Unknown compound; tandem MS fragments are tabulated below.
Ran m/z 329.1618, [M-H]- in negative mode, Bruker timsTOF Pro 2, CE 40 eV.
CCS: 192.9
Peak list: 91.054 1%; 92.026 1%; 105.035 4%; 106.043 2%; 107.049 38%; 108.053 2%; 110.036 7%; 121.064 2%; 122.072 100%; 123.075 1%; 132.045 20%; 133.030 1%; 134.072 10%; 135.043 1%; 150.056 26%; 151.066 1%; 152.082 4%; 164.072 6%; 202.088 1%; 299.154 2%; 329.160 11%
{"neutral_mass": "330.1692", "precursor_ion": "C17H21N4O3-", "fragments": "164.072 C9H10NO2-, 152.082 C7H10N3O-, 150.056 C8H8NO2-, 134.072 C7H8N3-, 132.045 C8H6NO-, 122.072 C6H8N3-, 110.036 C4H4N3O-, 107.049 C7H7O-", "formula": "C17H22N4O3", "rdbe": "9", "groups": "amide; methoxy; benzene ring", "name": "2-methoxy-4-methyl-N-{[(2S,3S)-2-(5-methyl-4H-1,2,4-triazol-3-yl)oxolan-3-yl]methyl}benzamide", "smiles": "C(NC(=O)c1ccc(C)cc1OC)C1CCOC1c1nnc(C)[nH]1"}
